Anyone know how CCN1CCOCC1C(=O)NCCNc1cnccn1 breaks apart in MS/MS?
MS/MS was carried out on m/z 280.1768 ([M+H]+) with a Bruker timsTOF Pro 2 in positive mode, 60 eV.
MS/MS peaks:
> 84.0816 : 0.79
> 85.0533 : 0.05
> 86.0605 : 0.04
> 86.0972 : 0.24
> 114.0921 : 1.00
